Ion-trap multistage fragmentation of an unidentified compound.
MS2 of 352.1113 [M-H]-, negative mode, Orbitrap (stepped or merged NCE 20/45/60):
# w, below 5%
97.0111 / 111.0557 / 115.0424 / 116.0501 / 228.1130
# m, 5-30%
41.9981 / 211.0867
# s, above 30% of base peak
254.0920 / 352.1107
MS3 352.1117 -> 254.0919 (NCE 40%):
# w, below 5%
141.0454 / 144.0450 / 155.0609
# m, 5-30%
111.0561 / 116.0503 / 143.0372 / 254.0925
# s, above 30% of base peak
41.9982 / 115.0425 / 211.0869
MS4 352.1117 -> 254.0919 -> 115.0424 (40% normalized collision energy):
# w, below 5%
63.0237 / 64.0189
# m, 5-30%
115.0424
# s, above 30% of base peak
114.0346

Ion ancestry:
C19H18N3O2S- -(C5H6S)-> C14H12N3O2- -(C6H7N2O2)-> C8H5N-
formula	C19H19N3O2S
smiles	O=C(Cc1ccsc1)NC1CCN(C(=O)c2ccc3cc[nH]c3c2)C1
